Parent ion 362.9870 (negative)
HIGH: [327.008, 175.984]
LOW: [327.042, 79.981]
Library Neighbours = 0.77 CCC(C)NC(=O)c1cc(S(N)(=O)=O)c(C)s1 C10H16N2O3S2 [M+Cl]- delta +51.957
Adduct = [M+Cl]-
Neutral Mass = 328.0163
Formula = C10H11F3N2O3S2
Fragments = 327.008 C10H10F3N2O3S2-; 175.984 C5H6NO2S2-
Groups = amide, sulfonamide, thiophene, trifluoromethyl
Smiles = NS(=O)(=O)c1ccc(CC(=O)NC2(C(F)(F)F)CC2)s1
Instrument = Orbitrap ID-X
Collision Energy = NCE 20
